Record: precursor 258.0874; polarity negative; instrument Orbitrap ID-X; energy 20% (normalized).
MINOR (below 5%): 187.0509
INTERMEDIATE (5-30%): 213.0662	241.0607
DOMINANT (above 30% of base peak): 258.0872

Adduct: [M-H]-
Formula: C13H13N3O3
Fragments: 241.0607 C13H9N2O3-, 213.0662 C12H9N2O2-, 187.0509 C10H7N2O2-
Class: Organoheterocyclic compounds > Isoindoles and derivatives > Isoindolines
Smiles: Nc1cccc2c1CN(C1CCC(=O)NC1=O)C2=O
Name: Lenalidomide
